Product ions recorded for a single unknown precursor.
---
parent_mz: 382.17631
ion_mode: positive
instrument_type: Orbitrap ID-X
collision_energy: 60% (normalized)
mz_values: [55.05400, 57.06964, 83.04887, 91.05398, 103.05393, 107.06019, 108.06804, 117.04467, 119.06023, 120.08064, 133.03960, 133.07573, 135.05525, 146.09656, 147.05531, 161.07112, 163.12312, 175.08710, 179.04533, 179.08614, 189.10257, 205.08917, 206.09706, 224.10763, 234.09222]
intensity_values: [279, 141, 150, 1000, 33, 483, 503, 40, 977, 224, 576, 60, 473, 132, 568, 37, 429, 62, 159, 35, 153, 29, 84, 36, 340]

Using [M+H]+, the arithmetic 382.17631 - 1.0073 gives 381.1690 Da for M.
5 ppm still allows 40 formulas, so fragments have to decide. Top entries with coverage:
C21H23N3O4 +0.5 ppm, 100%
C15H24N7O3P +3.2 ppm, 99%
C14H20FN9O3 +4.5 ppm, 100%
Parsimony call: C21H23N3O4 (+0.5 ppm, RDBE 12) beats C14H20FN9O3, which covers the fragments equally but needs more heteroatom kinds.
Diagnostic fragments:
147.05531 C8H7N2O+, loss of C13H17NO3
135.05525 C7H7N2O+, loss of C14H17NO3
133.03960 C7H5N2O+, loss of C14H19NO3
119.06023 C7H7N2+, loss of C14H17NO4
108.06804 C6H8N2+, loss of C15H16NO4
107.06019 C6H7N2+, loss of C15H17NO4
91.05398 C7H7+, loss of C14H17N3O4; benzyl/tropylium
Parts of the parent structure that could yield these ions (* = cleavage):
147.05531 *C1C(=O)Nc2ccccc2N1*
91.05398 *Cc1ccccc1
The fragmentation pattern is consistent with CC(C)C1C(=O)Nc2ccccc2N1C(=O)NC(Cc1ccccc1)C(=O)O, formula C21H23N3O4.
